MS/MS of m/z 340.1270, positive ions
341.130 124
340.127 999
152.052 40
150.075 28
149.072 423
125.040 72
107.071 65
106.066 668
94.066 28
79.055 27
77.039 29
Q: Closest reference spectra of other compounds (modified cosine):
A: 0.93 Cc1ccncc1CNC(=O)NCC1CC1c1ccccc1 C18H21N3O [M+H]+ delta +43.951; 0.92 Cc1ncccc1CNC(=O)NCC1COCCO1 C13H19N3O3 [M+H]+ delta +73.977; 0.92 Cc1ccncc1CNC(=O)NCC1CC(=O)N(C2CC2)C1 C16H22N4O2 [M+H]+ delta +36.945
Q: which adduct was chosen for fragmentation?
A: [M+H]+
Q: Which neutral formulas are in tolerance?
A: C11H22FN5O2S2 (-0.5 ppm), C16H16F3N3O2 (+0.8 ppm), C14H21N5OS2 (+2.9 ppm), C13H17N5O6 (+5.4 ppm), C18H17N3O4 (-6.4 ppm); 65 CHNOPSFCl formulas within 10 ppm
Q: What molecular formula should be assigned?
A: C16H16F3N3O2
Q: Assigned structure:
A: Cc1ccncc1CNC(=O)NCc1c(F)cccc1OC(F)F
Q: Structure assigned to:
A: 1-{[2-(difluoromethoxy)-6-fluorophenyl]methyl}-3-[(4-methylpyridin-3-yl)methyl]urea
Q: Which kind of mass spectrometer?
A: Bruker timsTOF Pro 2
Q: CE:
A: stepped 20/40/60 eV
Q: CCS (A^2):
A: 173.5
